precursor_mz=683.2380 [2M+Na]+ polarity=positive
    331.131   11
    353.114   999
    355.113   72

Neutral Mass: 330.1247
Formula: C17H19ClN4O
Instrument: Bruker timsTOF Pro 2
Collision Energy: 20 eV
Ccs: 257.8
